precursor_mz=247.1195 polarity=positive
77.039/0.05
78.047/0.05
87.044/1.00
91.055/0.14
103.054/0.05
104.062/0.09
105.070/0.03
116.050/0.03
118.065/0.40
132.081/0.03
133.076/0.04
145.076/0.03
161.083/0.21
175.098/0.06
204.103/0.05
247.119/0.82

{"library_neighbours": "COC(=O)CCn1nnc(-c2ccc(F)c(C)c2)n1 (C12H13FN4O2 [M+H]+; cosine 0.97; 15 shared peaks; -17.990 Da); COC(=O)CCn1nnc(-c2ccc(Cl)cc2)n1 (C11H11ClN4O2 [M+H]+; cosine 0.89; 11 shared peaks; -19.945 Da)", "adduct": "[M+H]+", "candidate_formulas": "C12H14N4O2 (+2.2 ppm), C10H19N2O3P (-4.5 ppm), C9H18ClF3N2 (+4.7 ppm); 11 CHNOPSFCl formulas within 10 ppm", "formula": "C12H14N4O2", "precursor_ion": "C12H15N4O2+", "groups": "ester, methoxy, benzene ring", "smiles": "COC(=O)CCn1nnc(-c2ccc(C)cc2)n1", "name": "methyl 3-[5-(4-methylphenyl)-2H-1,2,3,4-tetrazol-2-yl]propanoate", "instrument": "Bruker timsTOF Pro 2", "collision_energy": "stepped 20/40/60 eV", "ccs": "156.1"}
